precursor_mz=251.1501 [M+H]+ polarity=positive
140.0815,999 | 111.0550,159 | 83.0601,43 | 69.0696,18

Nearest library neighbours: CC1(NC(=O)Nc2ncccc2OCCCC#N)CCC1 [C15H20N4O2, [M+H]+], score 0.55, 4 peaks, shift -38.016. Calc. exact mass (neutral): 250.1430. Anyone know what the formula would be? C12H18N4O2. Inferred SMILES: O=C(NCc1nc(C2CC2)no1)NC1CCCC1. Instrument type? Orbitrap ID-X. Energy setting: NCE 20.
